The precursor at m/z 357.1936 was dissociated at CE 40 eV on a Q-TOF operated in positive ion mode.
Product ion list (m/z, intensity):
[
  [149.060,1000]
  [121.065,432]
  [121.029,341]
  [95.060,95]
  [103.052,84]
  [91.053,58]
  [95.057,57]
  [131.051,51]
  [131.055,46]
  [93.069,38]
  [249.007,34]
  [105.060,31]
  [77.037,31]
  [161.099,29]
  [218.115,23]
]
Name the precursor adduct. [M+H]+. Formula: C19H24N4O3. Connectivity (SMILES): CCOc1ccccc1C(=O)N1CCCC1C(=O)NC(C)c1cn[nH]c1. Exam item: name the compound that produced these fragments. 1-(2-ethoxybenzoyl)-N-[1-(1H-pyrazol-4-yl)ethyl]pyrrolidine-2-carboxamide.
